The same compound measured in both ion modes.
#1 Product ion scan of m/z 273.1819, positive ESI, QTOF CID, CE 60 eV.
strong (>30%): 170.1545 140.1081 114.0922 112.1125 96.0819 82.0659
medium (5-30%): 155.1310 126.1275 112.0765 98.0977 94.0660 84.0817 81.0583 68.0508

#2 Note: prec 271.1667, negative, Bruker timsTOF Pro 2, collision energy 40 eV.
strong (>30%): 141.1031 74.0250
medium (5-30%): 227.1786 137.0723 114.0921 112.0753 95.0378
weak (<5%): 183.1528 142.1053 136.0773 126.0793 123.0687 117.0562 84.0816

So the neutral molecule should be 272.1746 from 273.1819 as [M+H]+, 272.1740 from 271.1667 as [M-H]-.
- Provide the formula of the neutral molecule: C13H24N2O4
- Can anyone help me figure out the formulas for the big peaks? from the [M+H]+ precursor, 170.1545 C10H20NO+; 140.1081 C8H14NO+; 114.0922 C6H12NO+; 112.1125 C7H14N+; 96.0819 C6H10N+
- Enter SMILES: CC1CN(C(C(=O)NCC(=O)O)C(C)C)CC(C)O1
- Compound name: 2-[2-(2,6-dimethylmorpholin-4-yl)-3-methylbutanamido]acetic acid
